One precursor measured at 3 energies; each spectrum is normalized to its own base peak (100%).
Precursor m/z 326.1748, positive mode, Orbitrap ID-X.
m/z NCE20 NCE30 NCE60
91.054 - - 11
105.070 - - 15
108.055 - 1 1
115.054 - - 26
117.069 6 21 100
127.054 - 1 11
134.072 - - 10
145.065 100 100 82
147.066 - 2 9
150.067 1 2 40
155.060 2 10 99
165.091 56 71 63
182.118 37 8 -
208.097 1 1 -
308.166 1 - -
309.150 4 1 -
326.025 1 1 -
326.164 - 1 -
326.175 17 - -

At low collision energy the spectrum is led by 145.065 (C10H9O+); at high energy, 117.069 (C9H9+) takes over.
1. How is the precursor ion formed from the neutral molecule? [M+H]+
2. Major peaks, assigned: 182.118 C10H16NO2+; 165.091 C10H13O2+; 150.067 C9H10O2+; 145.065 C10H9O+; 127.054 C10H7+; 117.069 C9H9+; 115.054 C9H7+; 105.070 C8H9+
3. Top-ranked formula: C20H23NO3
4. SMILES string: COc1ccc(CCNC(=O)C2CC2c2ccccc2)cc1OC
